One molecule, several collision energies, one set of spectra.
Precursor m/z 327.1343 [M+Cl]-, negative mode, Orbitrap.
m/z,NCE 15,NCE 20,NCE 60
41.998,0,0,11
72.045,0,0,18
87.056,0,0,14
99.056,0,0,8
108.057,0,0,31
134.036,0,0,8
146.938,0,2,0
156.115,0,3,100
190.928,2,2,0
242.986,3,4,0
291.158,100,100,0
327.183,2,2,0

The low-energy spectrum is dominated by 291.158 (C13H19N6O2-), the high-energy spectrum by 156.115 (C7H14N3O-).
{"fragments": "291.158 C13H19N6O2-, 156.115 C7H14N3O-, 108.057 C5H6N3-, 87.056 C3H7N2O-, 72.045 C3H6NO-, 41.998 CNO-", "formula": "C13H20N6O2", "smiles": "CNC(=O)CN1CCN(C(=O)Nc2ccnnc2C)CC1"}
